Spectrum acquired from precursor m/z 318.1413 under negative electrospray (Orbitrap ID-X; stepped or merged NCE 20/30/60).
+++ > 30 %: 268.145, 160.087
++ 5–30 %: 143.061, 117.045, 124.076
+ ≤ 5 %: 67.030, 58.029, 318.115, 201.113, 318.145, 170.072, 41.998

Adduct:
[M-H]-
Chemical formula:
C17H19F2N3O
Structure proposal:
CC(NC(=O)CC1C=CCC1)c1nc2ccccc2n1C(F)F
